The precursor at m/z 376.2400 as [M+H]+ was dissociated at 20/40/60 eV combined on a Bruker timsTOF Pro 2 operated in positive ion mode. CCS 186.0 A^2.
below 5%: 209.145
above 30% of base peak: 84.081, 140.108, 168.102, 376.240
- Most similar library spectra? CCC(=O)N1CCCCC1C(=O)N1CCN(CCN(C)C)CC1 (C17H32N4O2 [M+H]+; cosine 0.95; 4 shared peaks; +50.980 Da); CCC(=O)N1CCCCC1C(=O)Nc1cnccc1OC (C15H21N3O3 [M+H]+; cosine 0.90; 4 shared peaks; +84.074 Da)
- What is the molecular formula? C21H30FN3O2
- Determine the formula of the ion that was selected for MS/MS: C21H31FN3O2+
- Substructure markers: 84.081 = tetrahydropyridinium (piperidine type)
- Please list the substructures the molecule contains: amide; tertiary amine; benzene ring; piperidine; aryl fluoride
- SMILES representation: CCC(=O)N1CCCCC1C(=O)N1CCCN(Cc2ccc(F)cc2)CC1
